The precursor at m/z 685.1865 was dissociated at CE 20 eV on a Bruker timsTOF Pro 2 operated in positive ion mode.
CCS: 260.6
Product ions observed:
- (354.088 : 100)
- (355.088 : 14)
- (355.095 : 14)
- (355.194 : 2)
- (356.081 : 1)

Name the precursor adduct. [2M+Na]+. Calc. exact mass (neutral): 331.0991. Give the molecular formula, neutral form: C16H17N3O3S.
